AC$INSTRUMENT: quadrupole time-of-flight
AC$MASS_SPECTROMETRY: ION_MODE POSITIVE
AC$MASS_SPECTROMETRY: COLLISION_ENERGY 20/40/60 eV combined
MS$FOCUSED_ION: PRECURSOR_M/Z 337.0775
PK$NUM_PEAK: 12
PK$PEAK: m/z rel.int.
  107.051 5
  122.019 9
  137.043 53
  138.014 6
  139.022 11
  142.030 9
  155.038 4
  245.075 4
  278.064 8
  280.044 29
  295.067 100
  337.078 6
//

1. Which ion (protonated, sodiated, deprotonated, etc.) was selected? [M+H]+
2. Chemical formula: C16H17ClN2O2S
3. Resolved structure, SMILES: c1cc(CNc2ccc(Cl)c(NC(C)=O)c2)ccc1S(C)=O
